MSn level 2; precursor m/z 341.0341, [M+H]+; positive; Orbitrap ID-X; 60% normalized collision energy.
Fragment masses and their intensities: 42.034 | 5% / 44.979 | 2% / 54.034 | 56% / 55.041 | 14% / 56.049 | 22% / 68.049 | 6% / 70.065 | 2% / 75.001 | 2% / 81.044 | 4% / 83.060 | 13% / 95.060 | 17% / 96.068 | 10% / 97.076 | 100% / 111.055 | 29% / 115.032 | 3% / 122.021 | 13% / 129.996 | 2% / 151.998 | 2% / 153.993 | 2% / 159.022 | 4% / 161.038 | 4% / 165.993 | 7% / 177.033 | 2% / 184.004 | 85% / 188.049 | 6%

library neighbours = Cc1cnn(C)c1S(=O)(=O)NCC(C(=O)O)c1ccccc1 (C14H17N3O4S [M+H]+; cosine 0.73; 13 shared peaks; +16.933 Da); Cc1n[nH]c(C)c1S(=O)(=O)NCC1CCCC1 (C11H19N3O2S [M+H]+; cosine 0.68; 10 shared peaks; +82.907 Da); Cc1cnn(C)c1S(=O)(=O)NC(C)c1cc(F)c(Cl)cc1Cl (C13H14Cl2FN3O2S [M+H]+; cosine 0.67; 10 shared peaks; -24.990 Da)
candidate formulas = C15H14ClO5P (+0.3 ppm), C13H16ClF2O2PS (+0.9 ppm), C9H13ClF4N2O3S (-1.0 ppm), C10H11F3N4O2S2 (-2.1 ppm); 66 CHNOPSFCl formulas within 5 ppm
formula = C10H11F3N4O2S2
precursor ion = C10H12F3N4O2S2+
groups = sulfonamide; pyrazole; thiazole; trifluoromethyl
smiles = Cc1cnn(C)c1S(=O)(=O)NCc1nc(C(F)(F)F)cs1
